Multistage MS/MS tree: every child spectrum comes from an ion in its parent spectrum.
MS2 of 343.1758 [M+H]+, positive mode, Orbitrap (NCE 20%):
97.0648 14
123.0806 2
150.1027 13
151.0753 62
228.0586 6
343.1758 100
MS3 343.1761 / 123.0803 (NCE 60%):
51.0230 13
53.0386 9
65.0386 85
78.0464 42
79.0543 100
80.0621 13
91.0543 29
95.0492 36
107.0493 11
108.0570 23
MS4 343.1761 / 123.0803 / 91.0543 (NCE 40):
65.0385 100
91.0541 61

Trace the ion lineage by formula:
C18H23N4O3+, minus C10H12N4O2 gives C8H11O+, minus CH4O gives C7H7+
1. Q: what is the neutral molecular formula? C18H22N4O3
2. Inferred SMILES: COc1ccc(OC)c(CNC(=O)c2ccnc(N3CCCC3)n2)c1
